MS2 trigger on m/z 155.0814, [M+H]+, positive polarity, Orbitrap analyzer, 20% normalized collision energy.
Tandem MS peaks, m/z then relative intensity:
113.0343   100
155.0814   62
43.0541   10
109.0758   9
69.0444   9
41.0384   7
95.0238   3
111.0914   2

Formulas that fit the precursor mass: C7H10N2O2 (-0.7 ppm)
Best-fit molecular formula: C7H10N2O2
Product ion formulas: 113.0343 C4H5N2O2+, 109.0758 C6H9N2+, 95.0238 C4H3N2O+, 69.0444 C3H5N2+, 43.0541 C3H7+, 41.0384 C3H5+
Double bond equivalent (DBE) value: 4
